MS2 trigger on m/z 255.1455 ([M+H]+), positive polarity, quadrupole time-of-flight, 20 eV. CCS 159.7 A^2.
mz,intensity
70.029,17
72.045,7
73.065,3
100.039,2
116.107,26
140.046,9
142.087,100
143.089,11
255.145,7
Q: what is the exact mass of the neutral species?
254.1379
m/z 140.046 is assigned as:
C5H6N3O2+
Suggest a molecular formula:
C11H18N4O3
In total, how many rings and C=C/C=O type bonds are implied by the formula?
5
Connectivity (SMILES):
CCC1CN(C(=O)NCc2nc(C)no2)CCO1
